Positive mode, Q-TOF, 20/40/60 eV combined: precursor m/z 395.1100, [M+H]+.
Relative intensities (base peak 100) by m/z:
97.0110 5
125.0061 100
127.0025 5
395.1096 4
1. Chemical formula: C18H22N2O4S2
2. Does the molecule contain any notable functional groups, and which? amide; sulfonamide; benzene ring; piperazine; thiophene
3. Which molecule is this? 1-(4-ethoxybenzenesulfonyl)-4-(3-methylthiophene-2-carbonyl)piperazine
4. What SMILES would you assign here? CCOc1ccc(S(=O)(=O)N2CCN(C(=O)c3sccc3C)CC2)cc1
